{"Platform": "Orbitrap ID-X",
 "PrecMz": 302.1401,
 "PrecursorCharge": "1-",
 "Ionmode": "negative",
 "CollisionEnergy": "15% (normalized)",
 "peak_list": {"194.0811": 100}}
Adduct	[M-H]-
Neutral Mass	303.1471
Candidate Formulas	C9H23ClFN5O3 (+0.1 ppm), C17H21NO4 (+1.0 ppm), C10H21N7O2S (-1.2 ppm), C11H22N5O3P (+4.5 ppm); 11 CHNOPSFCl formulas within 5 ppm
Formula	C17H21NO4
Smiles	C(C1CC1)(C1CC1)C(NC(=O)OCc1ccccc1)C(=O)O
